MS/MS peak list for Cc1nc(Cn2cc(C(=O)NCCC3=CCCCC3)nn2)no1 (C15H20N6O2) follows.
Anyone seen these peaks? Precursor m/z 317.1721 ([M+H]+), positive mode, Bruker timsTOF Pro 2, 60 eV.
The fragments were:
peak_list <- data.frame(mz = c(67.054, 79.054, 81.070, 82.040, 93.070, 95.048, 96.056, 97.040, 109.101, 124.051),
  intensity = c(2, 7, 7, 11, 2, 10, 5, 100, 5, 17),
  ion = c("C5H7+", "C6H7+", "C6H9+", "C3H4N3+", "C7H9+", "C6H7O+", NA, "C4H5N2O+", "C8H13+", "C5H6N3O+"))
Collision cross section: 178.6
